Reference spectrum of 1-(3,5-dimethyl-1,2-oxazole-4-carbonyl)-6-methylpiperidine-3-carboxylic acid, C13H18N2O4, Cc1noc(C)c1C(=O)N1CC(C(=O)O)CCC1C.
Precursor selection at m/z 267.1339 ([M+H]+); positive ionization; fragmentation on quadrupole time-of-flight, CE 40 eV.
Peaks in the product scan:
<mass_to_charge>82.029 98.096 124.040 126.093</mass_to_charge>
<rel>1000 141 603 56</rel>
